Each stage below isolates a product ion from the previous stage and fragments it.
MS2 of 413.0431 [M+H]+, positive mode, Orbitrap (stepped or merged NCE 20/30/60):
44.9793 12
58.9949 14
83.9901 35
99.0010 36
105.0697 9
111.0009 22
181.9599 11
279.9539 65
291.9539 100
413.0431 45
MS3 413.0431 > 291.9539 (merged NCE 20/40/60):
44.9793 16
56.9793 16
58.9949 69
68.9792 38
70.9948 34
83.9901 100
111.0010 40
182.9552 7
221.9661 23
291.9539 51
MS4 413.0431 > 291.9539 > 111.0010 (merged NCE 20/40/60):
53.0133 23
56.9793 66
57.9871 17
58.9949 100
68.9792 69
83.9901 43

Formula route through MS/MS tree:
C19H18BrN4S+ -(C8H11N)-> C11H7BrN3S+
{"formula": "C19H17BrN4S", "smiles": "Brc1ccc(-c2nnc3sc(CNCCc4ccccc4)cn23)cc1"}
